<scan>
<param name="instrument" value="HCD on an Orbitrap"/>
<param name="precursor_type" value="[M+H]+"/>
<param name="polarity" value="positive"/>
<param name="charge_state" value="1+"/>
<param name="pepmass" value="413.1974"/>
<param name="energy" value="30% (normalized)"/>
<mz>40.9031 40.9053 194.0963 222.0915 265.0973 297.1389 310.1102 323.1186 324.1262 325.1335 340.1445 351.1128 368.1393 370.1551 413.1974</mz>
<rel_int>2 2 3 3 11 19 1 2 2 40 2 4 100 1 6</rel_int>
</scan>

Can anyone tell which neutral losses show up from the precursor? C2H7N (dimethylamine or ethylamine) to 368.1393. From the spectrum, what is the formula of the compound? C25H24N4O2. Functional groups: amide, tertiary amine, benzene ring, indole. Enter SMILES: CN(C)Cc1cccc(N=C(c2ccccc2)c2c(O)[nH]c3cc(C(N)=O)ccc23)c1.
